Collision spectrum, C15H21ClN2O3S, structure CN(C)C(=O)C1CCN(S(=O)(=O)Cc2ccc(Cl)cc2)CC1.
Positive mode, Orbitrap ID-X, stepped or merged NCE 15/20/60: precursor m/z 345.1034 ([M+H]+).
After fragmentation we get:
m/z;intensity;Ion
82.065;81;C5H8N+
112.021;349;C5H6NS+
125.015;999;C7H6Cl+
155.118;45;C8H15N2O+
185.074;425;C8H13N2OS+
203.085;216;C8H15N2O2S+
236.084;63;
281.142;140;
345.103;66;C15H22ClN2O3S+
